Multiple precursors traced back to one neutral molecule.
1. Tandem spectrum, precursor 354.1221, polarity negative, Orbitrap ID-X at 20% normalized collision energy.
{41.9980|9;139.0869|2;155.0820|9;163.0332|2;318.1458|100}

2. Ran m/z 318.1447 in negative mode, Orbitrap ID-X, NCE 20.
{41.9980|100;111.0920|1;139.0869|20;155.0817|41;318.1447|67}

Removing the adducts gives 319.1527 from 354.1221 as [M+Cl]-, 319.1520 from 318.1447 as [M-H]-.
1. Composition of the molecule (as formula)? C16H21N3O4
2. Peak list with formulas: from the [M+Cl]- precursor, 318.1458 C16H20N3O4-; 41.9980 CNO-
3. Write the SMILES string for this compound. CCC(CC)C(=O)Nc1nonc1-c1ccc(OC)c(OC)c1
4. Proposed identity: N-[4-(3,4-dimethoxyphenyl)-1,2,5-oxadiazol-3-yl]-2-ethylbutanamide
